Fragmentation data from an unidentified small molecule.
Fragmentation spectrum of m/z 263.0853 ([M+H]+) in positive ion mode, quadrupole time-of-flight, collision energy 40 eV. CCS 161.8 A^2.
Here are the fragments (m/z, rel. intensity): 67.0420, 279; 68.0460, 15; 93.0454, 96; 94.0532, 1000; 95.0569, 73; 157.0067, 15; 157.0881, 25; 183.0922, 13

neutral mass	262.0776
formula	C13H14N2O2S
rdbe	8
smiles	Cc1ccc(S(=O)(=O)Nc2cccnc2)c(C)c1
name	2,4-dimethyl-N-(pyridin-3-yl)benzene-1-sulfonamide
